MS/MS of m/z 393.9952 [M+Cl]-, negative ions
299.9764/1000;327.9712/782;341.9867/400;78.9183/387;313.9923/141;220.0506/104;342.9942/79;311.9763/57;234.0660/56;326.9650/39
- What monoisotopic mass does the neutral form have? 359.0269
- Chemical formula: C16H14BrN3O2
- Exercise: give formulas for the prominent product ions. 341.9867 C15H9BrN3O2-; 327.9712 C14H7BrN3O2-; 299.9764 C13H7BrN3O-
- Structural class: Organoheterocyclic compounds > Diazanaphthalenes > Benzodiazines
- Elucidated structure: COc1cc2ncnc(Nc3cccc(Br)c3)c2cc1OC
- MS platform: Orbitrap ID-X
- Energy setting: 60% (normalized)
